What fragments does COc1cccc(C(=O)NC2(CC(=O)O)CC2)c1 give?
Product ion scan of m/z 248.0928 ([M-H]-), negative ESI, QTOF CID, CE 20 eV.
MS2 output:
strong (>30%): 149.061 204.103 [C12H14NO2-]
medium (5-30%): 107.050 [C7H7O-] 160.041 [C9H6NO2-] 163.076 248.093 [C13H14NO4-]
weak (<5%): 150.058 [C8H8NO2-] 188.072 [C11H10NO2-]
